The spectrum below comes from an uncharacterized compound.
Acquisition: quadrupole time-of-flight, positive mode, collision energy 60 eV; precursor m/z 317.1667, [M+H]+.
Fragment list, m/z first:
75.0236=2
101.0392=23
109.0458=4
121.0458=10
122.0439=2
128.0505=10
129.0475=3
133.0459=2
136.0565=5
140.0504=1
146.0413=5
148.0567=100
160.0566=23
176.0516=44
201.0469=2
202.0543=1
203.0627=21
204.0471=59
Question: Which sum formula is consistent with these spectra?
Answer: C18H21FN2O2
Question: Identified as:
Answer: N-(2,2-dimethylcyclopentyl)-6-fluoro-8-methyl-4-oxo-1,4-dihydroquinoline-3-carboxamide
Question: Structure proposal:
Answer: c1(F)cc(C)c2[nH]cc(C(=O)NC3CCCC3(C)C)c(=O)c2c1
